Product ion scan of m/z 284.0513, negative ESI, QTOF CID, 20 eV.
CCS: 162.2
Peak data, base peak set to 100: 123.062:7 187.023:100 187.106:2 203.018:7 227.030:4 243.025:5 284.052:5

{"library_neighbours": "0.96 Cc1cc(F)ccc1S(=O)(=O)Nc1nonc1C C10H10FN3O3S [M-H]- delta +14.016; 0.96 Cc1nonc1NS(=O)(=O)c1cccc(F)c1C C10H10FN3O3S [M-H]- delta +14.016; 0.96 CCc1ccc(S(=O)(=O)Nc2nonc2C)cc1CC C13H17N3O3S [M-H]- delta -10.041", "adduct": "[M-H]-", "formula": "C11H12FN3O3S", "fragments": "187.023 C8H8FO2S-; 123.062 C8H8F-", "smiles": "Cc1cc(S(=O)(=O)Nc2nonc2C)cc(C)c1F"}
